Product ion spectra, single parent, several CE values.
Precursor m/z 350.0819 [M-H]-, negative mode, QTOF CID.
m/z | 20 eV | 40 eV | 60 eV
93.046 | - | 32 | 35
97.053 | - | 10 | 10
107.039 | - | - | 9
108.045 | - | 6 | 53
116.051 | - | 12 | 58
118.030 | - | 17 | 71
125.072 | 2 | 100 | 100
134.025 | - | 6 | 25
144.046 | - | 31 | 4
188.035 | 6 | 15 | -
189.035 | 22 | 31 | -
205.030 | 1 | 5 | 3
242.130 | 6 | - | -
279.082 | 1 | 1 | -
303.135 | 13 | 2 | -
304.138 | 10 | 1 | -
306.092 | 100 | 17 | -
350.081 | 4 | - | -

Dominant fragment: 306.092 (C14H16N3O3S-) at low energy, 125.072 (C6H9N2O-) at high energy.
Q: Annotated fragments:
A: 306.092 C14H16N3O3S-; 144.046 C9H6NO-; 134.025 C7H4NO2-; 125.072 C6H9N2O-; 118.030 C7H4NO-; 116.051 C8H6N-; 108.045 C6H6NO-; 93.046 C5H5N2-
Q: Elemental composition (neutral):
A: C15H17N3O5S
Q: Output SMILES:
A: COCCn1cc(S(=O)(=O)N2CCc3cccc(C(=O)O)c32)cn1
